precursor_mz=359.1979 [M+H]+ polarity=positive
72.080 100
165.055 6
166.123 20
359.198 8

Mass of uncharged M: 358.1893. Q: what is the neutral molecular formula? C20H26N2O4. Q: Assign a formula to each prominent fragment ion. 166.123 C10H16NO+, 165.055 C9H9O3+, 72.080 C4H10N+. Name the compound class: Benzene and substituted derivatives / Benzoic acids and derivatives. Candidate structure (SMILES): COc1ccc(C(=O)NCc2ccc(OCCN(C)C)cc2)cc1OC. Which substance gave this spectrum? Itopride. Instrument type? Orbitrap ID-X. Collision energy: NCE 20%.
